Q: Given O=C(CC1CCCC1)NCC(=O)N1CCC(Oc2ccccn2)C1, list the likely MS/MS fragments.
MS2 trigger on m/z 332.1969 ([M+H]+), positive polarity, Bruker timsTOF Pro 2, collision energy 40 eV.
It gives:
strong (>30%): 70.0658 [C4H8N+] 83.0862 [C6H11+] 96.0446 [C5H6NO+] 111.0808 [C7H11O+] 127.0870 [C6H11N2O+] 136.0761 [C8H10NO+] 165.1031 [C9H13N2O+]
medium (5-30%): 148.0761 [C9H10NO+]
CCS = 176.5
